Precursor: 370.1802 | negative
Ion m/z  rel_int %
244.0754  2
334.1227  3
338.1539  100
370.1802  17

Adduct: [M-H]-
Candidate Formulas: C17H29N3O4S (-1.1 ppm), C17H35ClFNS2 (-2.3 ppm), C10H29N9O2S2 (-2.9 ppm); 31 CHNOPSFCl formulas within 5 ppm
Formula: C17H29N3O4S
Groups: alcohol, methoxy, sulfonamide, pyrazole
Smiles: COC1(CS(=O)(=O)NC2CC(Cn3cccn3)CC2O)CCCCC1
Instrument: Orbitrap ID-X
Collision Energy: NCE 15%
